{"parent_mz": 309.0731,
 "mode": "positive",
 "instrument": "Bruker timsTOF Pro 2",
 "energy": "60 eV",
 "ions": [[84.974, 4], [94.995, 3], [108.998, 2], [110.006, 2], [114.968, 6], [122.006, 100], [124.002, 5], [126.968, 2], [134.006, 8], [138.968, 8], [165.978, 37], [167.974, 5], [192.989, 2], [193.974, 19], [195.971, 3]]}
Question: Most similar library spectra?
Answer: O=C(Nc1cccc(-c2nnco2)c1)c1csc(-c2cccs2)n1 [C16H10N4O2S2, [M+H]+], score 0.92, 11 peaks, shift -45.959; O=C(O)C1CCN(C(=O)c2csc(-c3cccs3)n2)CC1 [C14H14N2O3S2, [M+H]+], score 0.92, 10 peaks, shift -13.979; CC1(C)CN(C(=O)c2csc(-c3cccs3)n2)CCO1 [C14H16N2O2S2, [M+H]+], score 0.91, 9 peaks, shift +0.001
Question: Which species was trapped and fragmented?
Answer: [M+H]+
Question: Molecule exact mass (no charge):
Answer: 308.0653
Question: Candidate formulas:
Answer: C8H15F3N2O5S (+1.4 ppm), C14H16N2O2S2 (+1.6 ppm), C8H18F2N2O4S2 (-5.8 ppm); 75 CHNOPSFCl formulas within 10 ppm
Question: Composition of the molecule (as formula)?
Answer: C14H16N2O2S2
Question: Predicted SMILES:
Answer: CCC1CN(C(=O)c2csc(-c3ccsc3)n2)CCO1
